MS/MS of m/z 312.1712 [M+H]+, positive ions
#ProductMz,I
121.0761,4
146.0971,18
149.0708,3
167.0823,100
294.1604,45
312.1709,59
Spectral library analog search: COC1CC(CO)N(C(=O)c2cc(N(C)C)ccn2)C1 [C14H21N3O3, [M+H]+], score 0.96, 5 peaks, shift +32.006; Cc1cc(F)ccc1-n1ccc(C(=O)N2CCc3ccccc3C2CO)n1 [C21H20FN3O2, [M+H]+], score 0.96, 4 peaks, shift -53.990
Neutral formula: C18H21N3O2
Which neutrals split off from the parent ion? H2O (water) to 294.1604
Structure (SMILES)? c12ccccc1C(CO)N(C(=O)c1cc(N(C)C)ccn1)CC2
MS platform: Bruker timsTOF Pro 2
Collision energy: 20 eV
CCS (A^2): 175.1
